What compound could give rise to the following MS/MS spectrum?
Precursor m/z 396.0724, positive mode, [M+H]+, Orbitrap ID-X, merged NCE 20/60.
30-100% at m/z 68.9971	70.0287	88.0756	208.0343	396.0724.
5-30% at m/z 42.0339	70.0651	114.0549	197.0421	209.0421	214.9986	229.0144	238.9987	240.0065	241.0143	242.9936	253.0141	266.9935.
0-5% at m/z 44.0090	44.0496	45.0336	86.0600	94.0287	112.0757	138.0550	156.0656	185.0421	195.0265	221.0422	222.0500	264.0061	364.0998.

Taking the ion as [M+H]+, the neutral mass is 396.0724 - 1.0073 = 395.0651 Da.
Mass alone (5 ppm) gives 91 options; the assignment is C21H17NO3S2, error +0.3 ppm, RDBE 14.
Interpretation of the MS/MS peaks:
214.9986 C12H7S2+, loss of C9H11NO3
185.0421 C12H9S+, loss of C9H9NO3S
88.0756 C4H10NO+, loss of C17H8O2S2
86.0600 C4H8NO+, loss of C17H10O2S2
70.0651 C4H8N+, loss of C17H10O3S2
70.0287 C3H4NO+, loss of C18H14O2S2
42.0339 C2H4N+, loss of C19H14O3S2
Parts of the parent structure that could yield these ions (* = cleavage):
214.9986 *c1cccc2c1Sc1ccccc1S2
88.0756 *N1CCOCC1
86.0600 *N1CCOCC1
Assigned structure O=c1cc(-c2cccc3c2Sc2ccccc2S3)oc(N2CCOCC2)c1; molecular formula C21H17NO3S2.
To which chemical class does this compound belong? Organoheterocyclic compounds > Benzodithiins > 1,4-benzodithiins
